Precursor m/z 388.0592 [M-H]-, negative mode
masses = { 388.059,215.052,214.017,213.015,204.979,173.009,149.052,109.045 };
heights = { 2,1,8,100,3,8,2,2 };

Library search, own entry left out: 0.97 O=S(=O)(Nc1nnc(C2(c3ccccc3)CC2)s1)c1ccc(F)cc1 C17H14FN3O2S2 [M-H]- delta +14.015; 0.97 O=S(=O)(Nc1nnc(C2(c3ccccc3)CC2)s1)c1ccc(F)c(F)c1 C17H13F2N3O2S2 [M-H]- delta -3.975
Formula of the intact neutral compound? C18H16FN3O2S2
Give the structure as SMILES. c1ccc(C2(c3nnc(NS(=O)(=O)c4ccc(F)c(C)c4)s3)CC2)cc1
MS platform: Bruker timsTOF Pro 2
Which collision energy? 40 eV
Collision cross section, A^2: 191.3
